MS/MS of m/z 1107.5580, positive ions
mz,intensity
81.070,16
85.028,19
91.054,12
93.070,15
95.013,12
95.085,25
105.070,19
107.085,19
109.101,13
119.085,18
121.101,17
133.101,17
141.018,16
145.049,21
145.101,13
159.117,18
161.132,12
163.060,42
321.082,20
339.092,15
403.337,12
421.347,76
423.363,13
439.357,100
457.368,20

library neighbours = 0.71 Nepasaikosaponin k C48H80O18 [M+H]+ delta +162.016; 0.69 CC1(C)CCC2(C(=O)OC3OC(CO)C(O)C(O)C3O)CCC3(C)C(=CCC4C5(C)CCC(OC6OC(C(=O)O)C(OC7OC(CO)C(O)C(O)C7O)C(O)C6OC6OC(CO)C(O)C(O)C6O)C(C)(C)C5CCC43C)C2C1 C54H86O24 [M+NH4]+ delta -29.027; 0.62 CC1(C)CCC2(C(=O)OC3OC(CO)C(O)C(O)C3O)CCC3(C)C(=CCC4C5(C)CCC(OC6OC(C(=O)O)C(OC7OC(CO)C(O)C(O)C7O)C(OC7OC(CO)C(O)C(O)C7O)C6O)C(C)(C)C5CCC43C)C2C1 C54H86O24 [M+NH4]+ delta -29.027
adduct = [M+H]+
formula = C53H86O24
fragments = 321.082 C12H17O10+; 163.060 C6H11O5+; 145.049 C6H9O4+
rdbe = 11
smiles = CC1(C)CC2C3=CCC4C5(C)CCC(OC6OC(C(=O)O)C(O)C(O)C6OC6OC(CO)C(O)C(O)C6O)C(C)(CO)C5CCC4(C)C3(C)CCC2(C)C(OC2OCC(O)C(OC3OC(CO)C(O)C(O)C3O)C2O)C1O
instrument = Orbitrap ID-X
collision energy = NCE 15/20/60 merged
